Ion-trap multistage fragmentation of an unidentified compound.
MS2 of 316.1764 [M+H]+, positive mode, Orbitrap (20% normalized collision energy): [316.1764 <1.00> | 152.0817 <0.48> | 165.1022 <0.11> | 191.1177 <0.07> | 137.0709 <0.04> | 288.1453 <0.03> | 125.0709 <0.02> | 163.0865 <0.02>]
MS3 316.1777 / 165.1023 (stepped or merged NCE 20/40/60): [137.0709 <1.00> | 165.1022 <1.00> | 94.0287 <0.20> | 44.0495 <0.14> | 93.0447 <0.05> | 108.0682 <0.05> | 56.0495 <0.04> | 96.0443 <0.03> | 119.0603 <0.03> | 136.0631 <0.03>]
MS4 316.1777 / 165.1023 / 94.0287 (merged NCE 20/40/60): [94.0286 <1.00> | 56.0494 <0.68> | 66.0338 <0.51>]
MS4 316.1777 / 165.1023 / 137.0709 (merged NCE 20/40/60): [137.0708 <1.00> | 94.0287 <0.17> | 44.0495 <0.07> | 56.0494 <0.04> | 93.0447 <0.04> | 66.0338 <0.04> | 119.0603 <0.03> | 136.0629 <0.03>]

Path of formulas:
C16H22N5O2+, minus C7H9N3O gives C9H13N2O+, minus C4H9N gives C5H4NO+
C16H22N5O2+, minus C7H9N3O gives C9H13N2O+, minus C2H4 gives C7H9N2O+
Formula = C16H21N5O2
Smiles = CCOc1cccc(N2CCN(c3nccc(OC)n3)CC2)n1
